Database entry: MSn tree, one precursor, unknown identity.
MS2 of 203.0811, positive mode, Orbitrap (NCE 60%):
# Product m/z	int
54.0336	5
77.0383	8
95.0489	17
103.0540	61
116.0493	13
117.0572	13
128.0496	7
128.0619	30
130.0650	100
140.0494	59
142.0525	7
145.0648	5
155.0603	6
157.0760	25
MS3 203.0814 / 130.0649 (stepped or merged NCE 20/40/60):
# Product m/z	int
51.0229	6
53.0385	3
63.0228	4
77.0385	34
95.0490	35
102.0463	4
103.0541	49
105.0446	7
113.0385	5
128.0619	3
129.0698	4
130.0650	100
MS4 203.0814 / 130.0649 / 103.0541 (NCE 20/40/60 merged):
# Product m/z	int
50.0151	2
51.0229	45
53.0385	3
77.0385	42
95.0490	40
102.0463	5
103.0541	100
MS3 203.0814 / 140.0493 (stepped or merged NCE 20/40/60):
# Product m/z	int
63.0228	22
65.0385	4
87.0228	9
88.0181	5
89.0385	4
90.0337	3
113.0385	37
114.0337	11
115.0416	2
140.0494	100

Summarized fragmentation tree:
C11H11N2O2+, minus CH5NO2 gives C10H6N+
ADDUCT: [M+H]+
FORMULA: C11H10N2O2
SMILES: C(C(=O)O)c1cn[nH]c1-c1ccccc1
